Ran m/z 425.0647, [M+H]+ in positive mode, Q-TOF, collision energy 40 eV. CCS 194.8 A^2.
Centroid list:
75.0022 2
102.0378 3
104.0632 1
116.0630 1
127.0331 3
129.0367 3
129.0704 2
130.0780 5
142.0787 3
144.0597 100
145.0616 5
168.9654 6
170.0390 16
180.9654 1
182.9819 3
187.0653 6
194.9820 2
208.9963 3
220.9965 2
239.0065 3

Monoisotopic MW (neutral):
424.0569
The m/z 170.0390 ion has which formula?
C6H8N3OS+
Candidate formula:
C17H21BrN4O2S
What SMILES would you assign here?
CC(C)c1nnc(NC(=O)NC2(c3cccc(Br)c3)CCOCC2)s1
